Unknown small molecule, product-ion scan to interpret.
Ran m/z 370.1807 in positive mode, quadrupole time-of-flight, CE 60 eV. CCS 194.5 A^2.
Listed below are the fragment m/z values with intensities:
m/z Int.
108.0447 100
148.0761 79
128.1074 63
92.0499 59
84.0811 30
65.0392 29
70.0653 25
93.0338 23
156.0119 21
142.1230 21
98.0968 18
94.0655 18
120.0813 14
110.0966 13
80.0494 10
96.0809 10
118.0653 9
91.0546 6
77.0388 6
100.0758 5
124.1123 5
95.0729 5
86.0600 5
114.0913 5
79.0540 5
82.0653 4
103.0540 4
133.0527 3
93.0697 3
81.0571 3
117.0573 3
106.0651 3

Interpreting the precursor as [M+H]+ gives M = 370.1807 - 1.0073, i.e. 369.1734 Da.
Elemental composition C17H27N3O4S (+3.2 ppm, RDBE 6), picked from 60 formulas within 10 ppm.
Interpreting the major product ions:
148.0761 C9H10NO+, loss of C8H18N2O3S
128.1074 C7H14NO+, loss of C10H14N2O3S
92.0499 C6H6N+, loss of C11H22N2O4S
84.0811 C5H10N+, loss of C12H18N2O4S
65.0392 C5H5+, loss of C12H23N3O4S
All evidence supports C17H27N3O4S with the connectivity C(=O)(CC)Nc1ccc(S(=O)(=O)NCCN2CC(C)OC(C)C2)cc1.
